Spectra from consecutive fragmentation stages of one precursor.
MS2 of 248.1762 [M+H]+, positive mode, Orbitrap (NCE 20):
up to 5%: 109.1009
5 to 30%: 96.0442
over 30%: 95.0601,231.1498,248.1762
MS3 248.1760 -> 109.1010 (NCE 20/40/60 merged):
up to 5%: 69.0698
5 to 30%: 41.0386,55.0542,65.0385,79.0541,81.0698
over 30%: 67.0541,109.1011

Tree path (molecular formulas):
C14H22N3O+ -(C6H9N3O)-> C8H13+
State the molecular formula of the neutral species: C14H21N3O
Tentative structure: CC(N)C1CCC(C(=O)Nc2ccncc2)CC1
